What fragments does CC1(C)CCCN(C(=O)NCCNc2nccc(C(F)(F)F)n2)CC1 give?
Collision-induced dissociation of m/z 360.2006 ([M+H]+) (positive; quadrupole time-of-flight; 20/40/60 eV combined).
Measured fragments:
233.0650 (100, C8H8F3N4O+), 128.1440 (66, C8H18N+), 360.2014 (62, C16H25F3N5O+), 154.1231 (54, C9H16NO+), 190.0592 (49, C7H7F3N3+), 197.1654 (13, C11H21N2O+), 112.1128 (12, C7H14N+), 69.0707 (9, C5H9+), 112.0762 (8, C6H10NO+), 84.0815 (7, C5H10N+), 98.0971 (7, C6H12N+), 169.0451 (5), 170.0529 (5, C7H6F2N3+), 109.1019 (5, C8H13+), 137.0965 (4, C9H13O+), 126.1282 (3, C8H16N+)
Ion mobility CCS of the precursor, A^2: 187.6
